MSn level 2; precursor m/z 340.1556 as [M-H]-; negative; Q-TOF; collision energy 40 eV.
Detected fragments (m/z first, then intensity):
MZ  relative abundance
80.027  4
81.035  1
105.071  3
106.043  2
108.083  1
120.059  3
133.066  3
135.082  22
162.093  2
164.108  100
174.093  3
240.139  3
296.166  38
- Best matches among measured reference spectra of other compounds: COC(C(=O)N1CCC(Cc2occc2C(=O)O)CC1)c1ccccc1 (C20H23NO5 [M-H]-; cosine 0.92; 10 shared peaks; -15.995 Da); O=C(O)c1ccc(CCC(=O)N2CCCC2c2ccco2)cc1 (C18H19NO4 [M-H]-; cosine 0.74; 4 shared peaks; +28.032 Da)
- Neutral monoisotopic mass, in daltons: 341.1627
- Elemental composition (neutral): C20H23NO4
- Which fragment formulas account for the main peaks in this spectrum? 296.166 C19H22NO2-; 164.108 C10H14NO-; 135.082 C9H11O-
- SMILES: CC(C(=O)N1CCC(Cc2occc2C(=O)O)CC1)c1ccccc1
